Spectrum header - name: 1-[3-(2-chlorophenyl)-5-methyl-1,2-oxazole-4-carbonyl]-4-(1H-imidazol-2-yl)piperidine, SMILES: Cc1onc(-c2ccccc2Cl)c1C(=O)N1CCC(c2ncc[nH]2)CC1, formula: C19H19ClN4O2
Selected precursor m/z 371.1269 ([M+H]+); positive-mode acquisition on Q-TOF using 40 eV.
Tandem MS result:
{"mz_array": [150.012, 152.119, 178.007, 178.099],
 "intensity_array": [6, 5, 100, 2],
 "annotation": ["C8H5ClN+", "C8H14N3+", "C9H5ClNO+", ""]}
Collision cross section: 180.2
